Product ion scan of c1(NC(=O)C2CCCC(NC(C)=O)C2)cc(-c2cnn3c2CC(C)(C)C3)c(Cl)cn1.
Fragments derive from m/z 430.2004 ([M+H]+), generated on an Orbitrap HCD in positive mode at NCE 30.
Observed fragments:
strong [over 30%]: 126.091, 263.106
medium [5 to 30%]: 127.075, 168.102
weak [up to 5%]: 370.179, 412.190
